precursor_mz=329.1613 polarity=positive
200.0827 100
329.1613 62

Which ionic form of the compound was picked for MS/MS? [M+H]+
What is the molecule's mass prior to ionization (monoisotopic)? 328.1535
Neutral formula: C17H20N4O3
Neutral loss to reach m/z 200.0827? C6H11NO2
Proposed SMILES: O=C(O)C1CCCN(C(=O)CCc2nncn2-c2ccccc2)C1
Which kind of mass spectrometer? Bruker timsTOF Pro 2
CE: 20 eV
CCS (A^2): 174.8
